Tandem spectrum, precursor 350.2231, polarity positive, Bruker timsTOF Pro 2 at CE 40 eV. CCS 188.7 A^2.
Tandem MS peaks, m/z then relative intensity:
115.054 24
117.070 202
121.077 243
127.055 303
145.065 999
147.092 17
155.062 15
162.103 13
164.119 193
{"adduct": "[M+H]+", "precursor_ion": "C22H28N3O+", "formula": "C22H27N3O", "rdbe": "11", "smiles": "CC(C)c1ccc(C2CC2C(=O)N2CCN(c3ccccn3)CC2)cc1"}
